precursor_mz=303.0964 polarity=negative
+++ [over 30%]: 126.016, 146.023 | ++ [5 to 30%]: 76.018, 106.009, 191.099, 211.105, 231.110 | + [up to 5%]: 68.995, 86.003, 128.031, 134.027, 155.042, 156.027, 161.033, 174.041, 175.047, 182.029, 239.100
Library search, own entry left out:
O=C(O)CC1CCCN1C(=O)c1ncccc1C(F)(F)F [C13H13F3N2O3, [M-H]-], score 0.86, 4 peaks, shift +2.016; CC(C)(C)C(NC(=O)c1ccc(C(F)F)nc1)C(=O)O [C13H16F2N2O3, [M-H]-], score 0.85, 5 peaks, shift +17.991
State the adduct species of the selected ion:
[M-H]-
Formulas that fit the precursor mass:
C13H15F3N2O3 (+0.7 ppm), C19H16N2S (+0.8 ppm), C16H14F2N2O2 (+4.4 ppm), C21H17Cl (+5.9 ppm), C11H15ClF2N6 (+7.2 ppm); 46 CHNOPSFCl formulas within 10 ppm
What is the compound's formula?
C13H15F3N2O3
Key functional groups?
carboxylic acid; amide; pyridine; trifluoromethyl
SMILES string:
CCC(C)C(NC(=O)c1ccc(C(F)(F)F)cn1)C(=O)O
MS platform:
Bruker timsTOF Pro 2
Collision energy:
40 eV
Collision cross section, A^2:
182.4
